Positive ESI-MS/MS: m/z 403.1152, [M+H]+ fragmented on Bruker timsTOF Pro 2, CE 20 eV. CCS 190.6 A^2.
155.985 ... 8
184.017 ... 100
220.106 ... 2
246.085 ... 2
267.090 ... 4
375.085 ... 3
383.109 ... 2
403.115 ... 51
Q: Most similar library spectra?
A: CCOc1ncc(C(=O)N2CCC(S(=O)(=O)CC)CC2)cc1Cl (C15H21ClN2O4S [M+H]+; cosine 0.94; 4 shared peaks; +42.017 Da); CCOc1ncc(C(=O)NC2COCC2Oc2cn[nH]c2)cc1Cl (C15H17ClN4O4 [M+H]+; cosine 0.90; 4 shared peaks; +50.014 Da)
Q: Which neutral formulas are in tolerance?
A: C17H23FN2O4S2 (-1.0 ppm), C17H15FN6O5 (-2.2 ppm), C17H18ClF3N4O2 (+2.2 ppm), C14H15N10O3P (+3.2 ppm); 199 CHNOPSFCl formulas within 10 ppm
Q: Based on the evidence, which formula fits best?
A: C17H18ClF3N4O2
Q: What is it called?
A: 3-chloro-2-ethoxy-5-{3-[3-(trifluoromethyl)-1H-pyrazol-1-yl]piperidine-1-carbonyl}pyridine
Q: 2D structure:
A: C1C(n2ccc(C(F)(F)F)n2)CCCN1C(=O)c1cnc(OCC)c(Cl)c1
